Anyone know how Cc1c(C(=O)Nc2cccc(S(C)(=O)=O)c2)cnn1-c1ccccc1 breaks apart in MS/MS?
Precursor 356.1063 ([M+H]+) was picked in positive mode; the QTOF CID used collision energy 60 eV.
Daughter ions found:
strong (>30%): 118.0649 130.0653 185.0714 [C11H9N2O+]
medium (5-30%): 77.0392 [C6H5+] 89.0394 103.0547 116.0497 117.0582 129.0467 131.0612 133.0769 142.0536 145.0525 155.0623 156.0691 157.0764 [C10H9N2+] 158.0613 159.0548 159.0916 [C10H11N2+]
weak (<5%): 142.0646
